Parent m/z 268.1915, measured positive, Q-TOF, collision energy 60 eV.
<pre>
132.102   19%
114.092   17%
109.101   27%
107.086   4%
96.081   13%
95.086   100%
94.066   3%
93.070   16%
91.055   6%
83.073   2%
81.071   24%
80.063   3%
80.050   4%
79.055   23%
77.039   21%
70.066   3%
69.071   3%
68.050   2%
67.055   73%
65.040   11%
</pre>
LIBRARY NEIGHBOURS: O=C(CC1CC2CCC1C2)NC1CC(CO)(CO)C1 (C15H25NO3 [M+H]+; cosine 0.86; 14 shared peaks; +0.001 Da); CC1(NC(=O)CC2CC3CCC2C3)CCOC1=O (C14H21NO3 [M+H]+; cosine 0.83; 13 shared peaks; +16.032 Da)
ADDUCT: [M+H]+
NEUTRAL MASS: 267.1834
FORMULA: C15H25NO3
FRAGMENTS: 132.102 C6H14NO2+, 114.092 C6H12NO+, 109.101 C8H13+, 95.086 C7H11+, 81.071 C6H9+, 79.055 C6H7+, 77.039 C6H5+, 67.055 C5H7+
NAME: rac-2-{bicyclo[2.2.1]heptan-2-yl}-1-[(2R,5R)-2,5-bis(hydroxymethyl)pyrrolidin-1-yl]ethan-1-one
SMILES: O=C(CC1CC2CCC1C2)N1C(CO)CCC1CO
